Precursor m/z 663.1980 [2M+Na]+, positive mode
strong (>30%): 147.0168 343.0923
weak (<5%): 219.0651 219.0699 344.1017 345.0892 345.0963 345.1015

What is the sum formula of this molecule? C15H17ClN4O2. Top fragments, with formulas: 147.0168 C5H4N2NaO2+. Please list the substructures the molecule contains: aniline nitrogen; urea; benzene ring; piperazine; aryl chloride. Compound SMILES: O=C(Nc1cc(C)on1)N1CCN(c2cccc(Cl)c2)CC1. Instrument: Bruker timsTOF Pro 2. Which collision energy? 60 eV. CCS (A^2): 255.6.
